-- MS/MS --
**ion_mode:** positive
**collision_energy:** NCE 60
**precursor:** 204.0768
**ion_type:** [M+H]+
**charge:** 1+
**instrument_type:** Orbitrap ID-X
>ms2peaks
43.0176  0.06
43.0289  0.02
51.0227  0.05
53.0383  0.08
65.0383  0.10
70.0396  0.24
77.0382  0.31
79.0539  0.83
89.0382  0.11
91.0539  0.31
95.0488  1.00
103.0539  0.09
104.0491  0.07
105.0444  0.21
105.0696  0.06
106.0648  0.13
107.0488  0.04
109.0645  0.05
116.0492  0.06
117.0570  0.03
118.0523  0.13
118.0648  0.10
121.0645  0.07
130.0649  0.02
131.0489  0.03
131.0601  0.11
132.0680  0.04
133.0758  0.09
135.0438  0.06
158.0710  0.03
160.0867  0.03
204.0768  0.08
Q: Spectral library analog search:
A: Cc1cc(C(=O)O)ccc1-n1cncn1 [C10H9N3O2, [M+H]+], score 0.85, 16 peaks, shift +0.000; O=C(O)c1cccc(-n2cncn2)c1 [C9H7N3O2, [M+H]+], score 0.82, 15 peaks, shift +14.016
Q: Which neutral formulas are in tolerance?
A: C10H9N3O2 (+0.2 ppm), C5H12F3N3S (-4.3 ppm), C5H10ClN7 (+4.4 ppm); 4 CHNOPSFCl formulas within 5 ppm
Q: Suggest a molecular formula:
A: C10H9N3O2
Q: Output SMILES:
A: Cc1cc(-n2cncn2)ccc1C(=O)O
